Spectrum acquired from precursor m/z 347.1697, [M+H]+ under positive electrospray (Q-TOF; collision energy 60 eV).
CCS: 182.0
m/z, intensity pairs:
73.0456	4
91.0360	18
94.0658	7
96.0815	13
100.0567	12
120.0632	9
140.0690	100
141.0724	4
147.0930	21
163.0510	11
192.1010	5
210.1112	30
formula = C15H21F3N4O2
smiles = NC(=O)c1cc2n(n1)CC1(CCN(CCCC(F)(F)F)CC1)OC2
